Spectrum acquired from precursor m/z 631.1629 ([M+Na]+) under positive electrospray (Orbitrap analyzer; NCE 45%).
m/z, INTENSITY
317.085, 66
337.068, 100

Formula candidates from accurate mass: C28H32O15 (-0.7 ppm), C17H40Cl2FN6O8PS (+1.6 ppm), C16H34F5N8O5PS2 (-2.4 ppm), C21H35ClF6N2O7S (-3.4 ppm), C19H30Cl2F4N10O4 (-4.6 ppm); 473 CHNOPSFCl formulas within 5 ppm
Determine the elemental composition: C28H32O15
Top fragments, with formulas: 337.068 C17H14NaO6+, 317.085 C11H18NaO9+
Molecular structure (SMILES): COc1ccc(-c2coc3cc(OC4OC(COC5OCC(O)C(O)C5O)C(O)C(O)C4O)c(OC)c(O)c3c2=O)cc1
Compound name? Kakkalide
Where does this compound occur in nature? Pueraria montana
